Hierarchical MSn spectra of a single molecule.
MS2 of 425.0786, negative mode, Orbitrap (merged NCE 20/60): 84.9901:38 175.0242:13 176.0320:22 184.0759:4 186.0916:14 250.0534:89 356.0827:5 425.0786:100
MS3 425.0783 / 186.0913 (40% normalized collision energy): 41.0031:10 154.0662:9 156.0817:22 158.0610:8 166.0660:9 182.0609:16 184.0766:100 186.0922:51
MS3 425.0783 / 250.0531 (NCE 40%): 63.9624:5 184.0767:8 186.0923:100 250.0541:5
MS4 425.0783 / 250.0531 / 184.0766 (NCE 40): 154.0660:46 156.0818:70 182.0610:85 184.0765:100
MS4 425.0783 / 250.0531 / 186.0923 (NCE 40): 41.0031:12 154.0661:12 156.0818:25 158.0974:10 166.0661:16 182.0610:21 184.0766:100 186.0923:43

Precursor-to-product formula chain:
C19H16F3N2O4S-, minus C7H4F3NO3S gives C12H12NO-
How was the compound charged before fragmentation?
[M-H]-
Proposed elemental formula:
C19H17F3N2O4S
Which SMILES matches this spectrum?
O=C1CCc2cc(S(=O)(=O)Nc3ccc(OC(F)(F)F)cc3)cc3c2N1CCC3
